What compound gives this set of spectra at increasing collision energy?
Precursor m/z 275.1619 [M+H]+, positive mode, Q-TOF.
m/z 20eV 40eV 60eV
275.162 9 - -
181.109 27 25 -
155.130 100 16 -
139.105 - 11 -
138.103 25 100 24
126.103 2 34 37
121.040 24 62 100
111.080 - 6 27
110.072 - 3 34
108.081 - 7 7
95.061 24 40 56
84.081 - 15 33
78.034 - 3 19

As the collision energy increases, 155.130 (C7H15N4+) gives way to 121.040 (C6H5N2O+) as the dominant ion.
Formula: C13H18N6O
Smiles: CC(C)c1nnc(CNC(=O)Nc2ccncc2)n1C
